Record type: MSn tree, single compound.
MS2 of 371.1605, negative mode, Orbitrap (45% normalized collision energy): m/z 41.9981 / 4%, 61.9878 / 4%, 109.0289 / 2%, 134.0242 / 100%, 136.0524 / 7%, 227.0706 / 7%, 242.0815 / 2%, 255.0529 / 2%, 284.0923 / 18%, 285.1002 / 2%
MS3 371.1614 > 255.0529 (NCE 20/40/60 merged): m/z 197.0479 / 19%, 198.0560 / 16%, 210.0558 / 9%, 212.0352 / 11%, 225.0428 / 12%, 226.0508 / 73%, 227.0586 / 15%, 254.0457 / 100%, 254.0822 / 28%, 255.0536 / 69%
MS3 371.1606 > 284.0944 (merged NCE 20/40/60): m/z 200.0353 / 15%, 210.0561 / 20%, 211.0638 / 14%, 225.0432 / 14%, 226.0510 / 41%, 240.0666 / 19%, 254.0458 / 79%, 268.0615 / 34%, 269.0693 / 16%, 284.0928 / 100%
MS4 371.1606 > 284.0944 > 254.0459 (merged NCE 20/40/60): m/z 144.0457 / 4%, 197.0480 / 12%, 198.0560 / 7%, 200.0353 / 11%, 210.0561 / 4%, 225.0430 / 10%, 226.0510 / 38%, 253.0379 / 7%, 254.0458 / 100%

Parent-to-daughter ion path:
C20H23N2O5- -(C4H9NO)-> C16H14NO4- -(C2H6)-> C14H8NO4-
adduct	[M-H]-
formula	C20H24N2O5
smiles	COc1cc(C(=O)Nc2cccc(OCC(=O)N(C)C)c2)cc(OC)c1C
